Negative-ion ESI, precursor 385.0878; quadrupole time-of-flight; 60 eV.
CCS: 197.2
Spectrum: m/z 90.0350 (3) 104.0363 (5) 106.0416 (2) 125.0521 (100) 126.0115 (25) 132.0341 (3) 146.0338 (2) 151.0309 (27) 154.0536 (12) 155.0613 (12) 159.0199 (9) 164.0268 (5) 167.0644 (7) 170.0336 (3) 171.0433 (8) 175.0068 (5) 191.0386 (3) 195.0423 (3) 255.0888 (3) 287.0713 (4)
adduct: [M-H]-
formula: C19H16ClFN4O2
smiles: CC(=O)Nc1ccc(F)c(NC(=O)c2cnn(-c3ccccc3Cl)c2C)c1
